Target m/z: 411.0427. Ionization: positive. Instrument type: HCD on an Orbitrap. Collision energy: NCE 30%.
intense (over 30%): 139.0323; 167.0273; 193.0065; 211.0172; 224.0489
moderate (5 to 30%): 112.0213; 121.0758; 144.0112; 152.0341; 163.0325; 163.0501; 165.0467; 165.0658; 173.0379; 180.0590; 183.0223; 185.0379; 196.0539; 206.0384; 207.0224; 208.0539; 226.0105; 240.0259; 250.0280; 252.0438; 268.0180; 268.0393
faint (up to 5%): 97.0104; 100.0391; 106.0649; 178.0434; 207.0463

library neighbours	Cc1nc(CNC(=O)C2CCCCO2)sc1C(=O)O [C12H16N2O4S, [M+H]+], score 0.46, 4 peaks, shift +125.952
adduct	[M+H]+
formula	C15H14N4O6S2
fragments	211.0172 C8H7N2O3S+, 193.0065 C8H5N2O2S+, 167.0273 C7H7N2OS+
rdbe	11
class	Beta lactams
name	ceftibuten
smiles	Nc1nc(C(=CCC(=O)O)C(=O)NC2C(=O)N3C(C(=O)O)=CCSC23)cs1
